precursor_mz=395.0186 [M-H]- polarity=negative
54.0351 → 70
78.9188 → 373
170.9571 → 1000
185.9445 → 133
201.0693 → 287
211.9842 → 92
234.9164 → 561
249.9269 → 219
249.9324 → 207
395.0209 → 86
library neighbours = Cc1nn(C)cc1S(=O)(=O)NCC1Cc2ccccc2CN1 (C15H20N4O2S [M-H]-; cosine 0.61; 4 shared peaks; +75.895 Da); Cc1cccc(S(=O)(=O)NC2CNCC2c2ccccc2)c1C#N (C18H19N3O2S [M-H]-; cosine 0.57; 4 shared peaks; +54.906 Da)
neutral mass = 396.0256
formula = C15H17BrN4O2S
fragments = 234.9164 C5H4BrN2O2S-, 170.9571 C5H4BrN2-, 78.9188 Br-, 54.0351 C3H4N-
smiles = Nc1ncc(Br)cc1S(=O)(=O)N1CCC(Cc2ccncc2)C1
name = 5-bromo-3-({3-[(pyridin-4-yl)methyl]pyrrolidin-1-yl}sulfonyl)pyridin-2-amine
instrument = Bruker timsTOF Pro 2
collision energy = 40 eV
ccs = 189.7
